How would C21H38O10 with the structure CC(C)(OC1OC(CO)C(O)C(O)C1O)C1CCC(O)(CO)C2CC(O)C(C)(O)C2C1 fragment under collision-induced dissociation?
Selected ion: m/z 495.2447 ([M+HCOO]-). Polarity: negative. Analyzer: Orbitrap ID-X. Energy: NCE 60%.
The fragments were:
High (above 30% of base peak):
44.998 [CHO2-] / 59.014 [C2H3O2-]
Mid (5-30%):
71.013 [C3H3O2-] / 73.029 [C3H5O2-] / 85.029 [C4H5O2-] / 89.024 [C3H5O3-] / 101.024 [C4H5O3-] / 113.024 [C5H5O3-]
